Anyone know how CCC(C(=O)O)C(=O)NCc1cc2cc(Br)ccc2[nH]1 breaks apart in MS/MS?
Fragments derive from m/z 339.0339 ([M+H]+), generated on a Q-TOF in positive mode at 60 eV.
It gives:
# M/Z	Relative	Ion
78.0492	2.3
102.0476	16.5
103.0423	4.9
128.0503	12.0	C9H6N+
129.0583	77.4	C9H7N+
207.9765	100.0	C9H7BrN+
Ion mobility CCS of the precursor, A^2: 169.1
